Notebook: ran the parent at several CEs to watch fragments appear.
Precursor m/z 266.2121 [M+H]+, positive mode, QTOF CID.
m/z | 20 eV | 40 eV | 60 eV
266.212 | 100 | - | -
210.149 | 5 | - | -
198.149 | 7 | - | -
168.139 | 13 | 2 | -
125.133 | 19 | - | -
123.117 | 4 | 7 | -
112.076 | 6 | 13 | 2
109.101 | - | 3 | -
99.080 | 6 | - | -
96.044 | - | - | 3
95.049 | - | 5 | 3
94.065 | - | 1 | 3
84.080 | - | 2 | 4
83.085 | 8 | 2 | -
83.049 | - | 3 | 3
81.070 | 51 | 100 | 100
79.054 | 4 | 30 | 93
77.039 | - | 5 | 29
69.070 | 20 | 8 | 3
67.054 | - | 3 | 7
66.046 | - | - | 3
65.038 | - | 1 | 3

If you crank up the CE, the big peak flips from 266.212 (C16H28NO2+) to 81.070 (C6H9+).
- Assign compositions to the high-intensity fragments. 168.139 C10H18NO+; 125.133 C9H17+; 112.076 C6H10NO+; 81.070 C6H9+; 79.054 C6H7+; 77.039 C6H5+; 69.070 C5H9+
- what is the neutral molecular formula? C16H27NO2
- Which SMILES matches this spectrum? N(C(=O)C1C(C=C(C)C)C1(C)C)C1CCC(O)CC1
- Name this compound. N-(4-hydroxycyclohexyl)-2,2-dimethyl-3-(2-methylprop-1-en-1-yl)cyclopropane-1-carboxamide
